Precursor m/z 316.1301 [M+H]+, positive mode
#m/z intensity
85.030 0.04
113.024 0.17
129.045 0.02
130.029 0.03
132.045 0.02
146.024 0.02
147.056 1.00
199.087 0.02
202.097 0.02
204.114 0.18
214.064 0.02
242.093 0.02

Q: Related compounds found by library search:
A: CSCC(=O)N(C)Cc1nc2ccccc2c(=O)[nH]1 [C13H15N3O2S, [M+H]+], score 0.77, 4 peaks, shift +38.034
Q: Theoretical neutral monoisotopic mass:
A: 315.1219
Q: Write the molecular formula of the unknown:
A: C16H17N3O4
Q: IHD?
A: 10
Q: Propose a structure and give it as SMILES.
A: [nH]1c(CN(CC)C(=O)C2CC2C(=O)O)nc2ccccc2c1=O
Q: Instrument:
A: Bruker timsTOF Pro 2
Q: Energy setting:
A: 40 eV
